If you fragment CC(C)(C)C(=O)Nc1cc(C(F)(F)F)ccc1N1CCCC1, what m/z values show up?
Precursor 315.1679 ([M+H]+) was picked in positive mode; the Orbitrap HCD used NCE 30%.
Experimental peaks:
57.0695 100
231.1100 7
297.1573 16
315.1678 51
